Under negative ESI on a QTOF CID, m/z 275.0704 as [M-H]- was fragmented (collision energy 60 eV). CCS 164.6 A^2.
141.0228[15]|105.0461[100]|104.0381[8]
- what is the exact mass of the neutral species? 276.0778
- Suggest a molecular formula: C13H13ClN4O
- Assigned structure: Cc1nccc(NC(=O)NCc2ccncc2)c1Cl
- Best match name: 3-(3-chloro-2-methylpyridin-4-yl)-1-[(pyridin-4-yl)methyl]urea
